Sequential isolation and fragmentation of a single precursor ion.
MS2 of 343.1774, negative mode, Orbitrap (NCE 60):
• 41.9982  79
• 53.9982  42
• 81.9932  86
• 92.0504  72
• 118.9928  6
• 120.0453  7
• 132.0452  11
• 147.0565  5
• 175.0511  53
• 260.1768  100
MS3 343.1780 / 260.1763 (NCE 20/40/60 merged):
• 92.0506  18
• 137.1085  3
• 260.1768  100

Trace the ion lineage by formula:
C18H23N4O3-, minus C3HNO2 gives C15H22N3O-
Q: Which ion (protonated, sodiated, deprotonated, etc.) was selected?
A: [M-H]-
Q: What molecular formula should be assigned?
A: C18H24N4O3
Q: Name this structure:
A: N-[2-(1-methylpiperidin-4-yl)ethyl]-2,5-dioxo-2,3,4,5-tetrahydro-1H-1,4-benzodiazepine-8-carboxamide
Q: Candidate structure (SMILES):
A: CN1CCC(CCNC(=O)c2ccc3c(c2)NC(=O)CNC3=O)CC1
